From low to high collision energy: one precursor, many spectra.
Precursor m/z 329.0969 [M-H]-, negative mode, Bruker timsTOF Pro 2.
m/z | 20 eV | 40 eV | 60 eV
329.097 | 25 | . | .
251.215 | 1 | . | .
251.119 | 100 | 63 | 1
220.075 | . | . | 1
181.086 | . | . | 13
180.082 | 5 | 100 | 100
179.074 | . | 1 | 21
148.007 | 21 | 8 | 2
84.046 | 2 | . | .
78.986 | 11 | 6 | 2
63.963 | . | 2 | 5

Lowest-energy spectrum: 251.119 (C16H15N2O-) on top. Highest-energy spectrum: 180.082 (C13H10N-) on top.
1. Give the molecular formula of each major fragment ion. 251.119 C16H15N2O-; 180.082 C13H10N-; 148.007 C4H6NO3S-; 78.986 CH3O2S-
2. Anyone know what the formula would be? C17H18N2O3S
3. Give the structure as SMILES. CN(CC(=O)Nc1ccc2c(c1)Cc1ccccc1-2)S(C)(=O)=O
4. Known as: N-(9H-fluoren-2-yl)-2-(N-methylmethanesulfonamido)acetamide
